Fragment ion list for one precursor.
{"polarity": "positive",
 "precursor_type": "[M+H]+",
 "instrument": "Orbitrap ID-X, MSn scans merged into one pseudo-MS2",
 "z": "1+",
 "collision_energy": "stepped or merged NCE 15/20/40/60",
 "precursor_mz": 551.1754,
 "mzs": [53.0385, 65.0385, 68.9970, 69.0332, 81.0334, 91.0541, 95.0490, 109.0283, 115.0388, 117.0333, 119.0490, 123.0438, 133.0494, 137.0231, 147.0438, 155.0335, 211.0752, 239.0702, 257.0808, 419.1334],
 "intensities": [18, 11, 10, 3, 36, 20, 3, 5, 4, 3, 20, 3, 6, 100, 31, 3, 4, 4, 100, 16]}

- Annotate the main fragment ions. 419.1334 C21H23O9+, 257.0808 C15H13O4+, 147.0438 C9H7O2+, 137.0231 C7H5O3+, 119.0490 C8H7O+, 91.0541 C7H7+, 81.0334 C5H5O+, 53.0385 C4H5+
- Fragment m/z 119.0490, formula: C8H7O+
- Neutral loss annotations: C5H8O4 (an anhydropentose) to 419.1334
- What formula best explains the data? C26H30O13
- Equivalents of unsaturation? 12
- Chemical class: Flavonoids
- Natural-product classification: Shikimates and Phenylpropanoids > Flavonoids > Chalcones
- Substructure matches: ketone; phenol; alcohol; glycoside; benzene ring
- Identity: Licraside
- Structure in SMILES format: O=C(C=Cc1ccc(O)cc1)c1ccc(OC2OC(CO)C(O)C(O)C2OC2OCC(O)(CO)C2O)cc1O
- Reference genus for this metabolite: Glycyrrhiza
